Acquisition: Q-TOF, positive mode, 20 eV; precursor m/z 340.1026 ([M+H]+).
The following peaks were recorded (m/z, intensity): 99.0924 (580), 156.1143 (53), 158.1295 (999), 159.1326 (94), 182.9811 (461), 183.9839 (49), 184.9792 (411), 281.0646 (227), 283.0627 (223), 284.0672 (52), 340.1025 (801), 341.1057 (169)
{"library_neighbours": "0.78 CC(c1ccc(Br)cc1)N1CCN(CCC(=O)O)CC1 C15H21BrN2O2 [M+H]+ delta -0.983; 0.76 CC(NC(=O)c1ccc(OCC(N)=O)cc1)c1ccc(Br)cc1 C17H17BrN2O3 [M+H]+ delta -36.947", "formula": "C15H22BrN3O", "smiles": "CC(c1ccc(Br)cc1)N1CCN(CCC(N)=O)CC1"}
